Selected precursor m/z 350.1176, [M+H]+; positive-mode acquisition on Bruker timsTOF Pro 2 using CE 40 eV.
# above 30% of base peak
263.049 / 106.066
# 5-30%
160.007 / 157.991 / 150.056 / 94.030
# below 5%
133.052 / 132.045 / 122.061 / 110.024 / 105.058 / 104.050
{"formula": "C16H19N3O4S", "smiles": "c1cc(NS(=O)(=O)c2ccc(OC(C)C)nc2)ccc1CC(N)=O"}
